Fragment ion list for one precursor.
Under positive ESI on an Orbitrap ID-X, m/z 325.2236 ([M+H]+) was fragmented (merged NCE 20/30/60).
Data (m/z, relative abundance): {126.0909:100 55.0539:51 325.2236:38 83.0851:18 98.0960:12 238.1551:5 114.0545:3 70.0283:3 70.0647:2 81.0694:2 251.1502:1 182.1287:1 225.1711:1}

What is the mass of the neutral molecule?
324.2161
Elemental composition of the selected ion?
C16H29N4O3+
MS2 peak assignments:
126.0909 C7H12NO+, 83.0851 C6H11+, 55.0539 C4H7+
Best-fit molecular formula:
C16H28N4O3
Rings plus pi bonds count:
5
Can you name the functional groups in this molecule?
urea; piperazine; morpholine
Proposed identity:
1-{[4-(4-morpholinylcarbonyl)-1-piperazinyl]carbonyl}azepane
Assigned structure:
C1CN(C(=O)N2CCOCC2)CCN1C(=O)N1CCCCCC1
